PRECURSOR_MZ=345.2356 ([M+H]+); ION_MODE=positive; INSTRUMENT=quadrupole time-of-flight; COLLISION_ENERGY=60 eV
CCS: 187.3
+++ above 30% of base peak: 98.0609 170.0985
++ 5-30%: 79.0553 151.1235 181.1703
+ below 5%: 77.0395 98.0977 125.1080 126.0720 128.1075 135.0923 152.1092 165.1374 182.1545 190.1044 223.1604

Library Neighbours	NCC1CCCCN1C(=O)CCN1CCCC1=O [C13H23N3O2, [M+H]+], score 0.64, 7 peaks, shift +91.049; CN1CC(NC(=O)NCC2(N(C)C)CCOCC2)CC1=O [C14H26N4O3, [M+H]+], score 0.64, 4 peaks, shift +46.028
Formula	C18H30F2N2O2
Precursor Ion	C18H31F2N2O2+
Fragments	181.1703 C11H21N2+, 151.1235 C9H15N2+, 98.0609 C5H8NO+
Smiles	CC(C)(C)C(=O)N1CCN(C(=O)C2CCC(F)(F)CC2)C(C)(C)C1
